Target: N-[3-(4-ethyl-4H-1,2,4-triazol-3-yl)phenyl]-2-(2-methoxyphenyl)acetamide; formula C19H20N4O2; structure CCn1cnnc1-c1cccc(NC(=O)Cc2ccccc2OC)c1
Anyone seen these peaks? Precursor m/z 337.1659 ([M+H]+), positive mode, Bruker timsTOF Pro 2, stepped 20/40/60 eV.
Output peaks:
91.054/0.36  93.070/0.06  121.065/0.28  134.072/0.05  161.083/0.28  187.062/0.17  189.114/0.14  215.093/0.25  337.167/1.00
CCS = 186.4
